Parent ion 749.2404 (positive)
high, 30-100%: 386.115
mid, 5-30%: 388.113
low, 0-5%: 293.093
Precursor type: [2M+Na]+. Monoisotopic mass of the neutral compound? 363.1253. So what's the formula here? C17H21N3O4S. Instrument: Bruker timsTOF Pro 2. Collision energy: 20/40/60 eV combined. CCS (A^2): 272.1.
